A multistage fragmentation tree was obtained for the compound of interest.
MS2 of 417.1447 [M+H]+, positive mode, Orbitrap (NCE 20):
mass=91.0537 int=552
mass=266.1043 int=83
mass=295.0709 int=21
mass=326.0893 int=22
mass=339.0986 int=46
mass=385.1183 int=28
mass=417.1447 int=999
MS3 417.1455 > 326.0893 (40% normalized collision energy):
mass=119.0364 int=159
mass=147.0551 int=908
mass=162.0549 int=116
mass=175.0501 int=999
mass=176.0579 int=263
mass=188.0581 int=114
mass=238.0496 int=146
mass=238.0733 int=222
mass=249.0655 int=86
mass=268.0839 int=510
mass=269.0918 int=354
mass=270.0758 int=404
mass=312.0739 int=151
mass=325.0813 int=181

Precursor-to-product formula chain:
C24H21N2O5+ -(C7H7)-> C17H14N2O5+
{"formula": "C24H20N2O5", "smiles": "COC(=O)c1ccc(Oc2cn[nH]c2-c2ccc(OCc3ccccc3)cc2O)cc1"}
